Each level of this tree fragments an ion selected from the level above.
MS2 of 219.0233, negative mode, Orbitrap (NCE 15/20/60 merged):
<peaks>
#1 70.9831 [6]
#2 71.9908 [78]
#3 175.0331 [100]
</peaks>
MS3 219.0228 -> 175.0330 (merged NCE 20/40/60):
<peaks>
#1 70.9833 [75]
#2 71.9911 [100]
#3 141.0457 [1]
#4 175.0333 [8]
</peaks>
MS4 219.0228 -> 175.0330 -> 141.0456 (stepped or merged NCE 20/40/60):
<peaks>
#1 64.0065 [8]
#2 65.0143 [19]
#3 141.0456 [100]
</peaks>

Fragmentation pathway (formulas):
C10H7N2O2S- -(CO2)-> C9H7N2S- -(H2S)-> C9H5N2-
ADDUCT	[M-H]-
FORMULA	C10H8N2O2S
SMILES	Nc1c(-c2ccccc2)nsc1C(=O)O
